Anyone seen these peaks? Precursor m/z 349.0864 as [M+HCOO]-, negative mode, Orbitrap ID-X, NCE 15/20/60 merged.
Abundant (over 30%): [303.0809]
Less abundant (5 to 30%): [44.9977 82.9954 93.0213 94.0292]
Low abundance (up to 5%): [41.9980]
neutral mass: 304.0882
formula: C15H16N2O3S
fragments: 303.0809 C15H15N2O3S-; 94.0292 C5H4NO-; 82.9954 C4H3S-; 41.9980 CNO-
neutral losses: CH2O2 (formic acid from the adduct) to 303.0809
smiles: C(NC(=O)c1ccnc(OC2CCOC2)c1)c1cccs1
